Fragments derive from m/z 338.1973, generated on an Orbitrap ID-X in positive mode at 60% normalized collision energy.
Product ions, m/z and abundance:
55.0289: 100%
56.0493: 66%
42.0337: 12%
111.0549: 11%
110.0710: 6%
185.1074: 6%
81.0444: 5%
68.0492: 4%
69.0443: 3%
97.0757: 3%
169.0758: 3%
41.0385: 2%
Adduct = [M+H]+
Formula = C19H23N5O
Name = 2-cyclopropyl-1-(1-{[3-(propan-2-yl)-1,2,4-oxadiazol-5-yl]methyl}azetidin-3-yl)-1H-1,3-benzodiazole
Smiles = c1cccc2nc(C3CC3)n(C3CN(Cc4nc(C(C)C)no4)C3)c12
